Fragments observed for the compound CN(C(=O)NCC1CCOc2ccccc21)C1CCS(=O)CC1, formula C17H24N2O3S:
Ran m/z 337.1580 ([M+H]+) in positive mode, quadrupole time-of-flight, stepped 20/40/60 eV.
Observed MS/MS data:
m/z (Th) = 70.0655 99.0271 117.0377 130.0694 147.0809 148.0801 150.0764 337.1586
rel_int = 25 6 16 20 8 100 6 13
label = [C4H8N+] [C5H7S+] [C5H9OS+] [C6H12NS+] [C10H11O+] [C6H14NOS+] - [C17H25N2O3S+]
Collision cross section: 174.7
